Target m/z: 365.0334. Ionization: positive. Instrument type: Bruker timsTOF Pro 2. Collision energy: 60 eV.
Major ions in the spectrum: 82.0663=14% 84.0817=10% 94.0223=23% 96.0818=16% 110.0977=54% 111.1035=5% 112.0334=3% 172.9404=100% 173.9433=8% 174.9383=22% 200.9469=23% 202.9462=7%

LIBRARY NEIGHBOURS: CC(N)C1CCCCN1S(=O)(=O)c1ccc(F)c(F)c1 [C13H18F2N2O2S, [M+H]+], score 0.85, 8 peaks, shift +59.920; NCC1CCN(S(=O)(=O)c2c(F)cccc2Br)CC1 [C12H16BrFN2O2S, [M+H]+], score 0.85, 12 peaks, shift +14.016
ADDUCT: [M+H]+
FORMULA: C13H18BrFN2O2S
DIAGNOSTIC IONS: 84.0817 = tetrahydropyridinium (piperidine type)
SMILES: CC(N)C1CCCCN1S(=O)(=O)c1cc(F)ccc1Br
